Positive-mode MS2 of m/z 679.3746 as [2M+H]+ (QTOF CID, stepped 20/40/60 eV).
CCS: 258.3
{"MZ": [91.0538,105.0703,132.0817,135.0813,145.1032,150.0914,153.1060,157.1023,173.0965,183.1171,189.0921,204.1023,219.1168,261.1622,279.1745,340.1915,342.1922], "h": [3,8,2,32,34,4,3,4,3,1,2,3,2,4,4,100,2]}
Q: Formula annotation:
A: C21H25NO3
Q: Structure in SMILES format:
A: O=C(NCc1ccc(CCO)cc1)C1CCCOC1c1ccccc1
Q: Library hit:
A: (2R,3R)-N-{[4-(2-hydroxyethyl)phenyl]methyl}-2-phenyloxane-3-carboxamide
